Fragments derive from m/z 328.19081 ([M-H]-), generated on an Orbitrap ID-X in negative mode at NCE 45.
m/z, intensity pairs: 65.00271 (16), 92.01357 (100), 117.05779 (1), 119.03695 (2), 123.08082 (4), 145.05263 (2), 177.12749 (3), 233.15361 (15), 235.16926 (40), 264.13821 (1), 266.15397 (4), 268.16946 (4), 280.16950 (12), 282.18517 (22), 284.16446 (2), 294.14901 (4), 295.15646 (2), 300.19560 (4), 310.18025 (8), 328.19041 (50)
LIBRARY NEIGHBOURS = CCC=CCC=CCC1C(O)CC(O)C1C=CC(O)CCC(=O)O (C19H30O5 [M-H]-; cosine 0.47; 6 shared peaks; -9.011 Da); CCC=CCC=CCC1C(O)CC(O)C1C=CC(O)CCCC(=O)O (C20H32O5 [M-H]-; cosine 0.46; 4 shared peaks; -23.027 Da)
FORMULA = C20H27NO3
FRAGMENTS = 282.18517 C19H24NO-, 235.16926 C15H23O2-, 233.15361 C15H21O2-, 92.01357 C5H2NO-, 65.00271 C4HO-
CLASS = Steroids and steroid derivatives / Estrane steroids
SMILES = CC12CCC3C(CCC45OC4C(O)=C(C#N)CC35C)C1CCC2O
NAME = Trilostane
